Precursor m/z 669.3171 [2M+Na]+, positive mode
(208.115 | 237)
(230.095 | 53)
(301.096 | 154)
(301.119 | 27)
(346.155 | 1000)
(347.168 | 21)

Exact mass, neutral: 323.1645
MolecularFormula: C16H22FN3O3
Can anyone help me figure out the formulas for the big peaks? 301.096 C14H15FN2NaO3+; 230.095 C12H14FNNaO+
Report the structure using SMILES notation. CCNC(=O)NC(=O)C(C)N1CCOC(c2cccc(F)c2)C1
Compound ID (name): 3-ethyl-1-{2-[2-(3-fluorophenyl)morpholin-4-yl]propanoyl}urea
Instrument: Bruker timsTOF Pro 2
Energy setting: 20/40/60 eV combined
CCS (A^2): 258.6
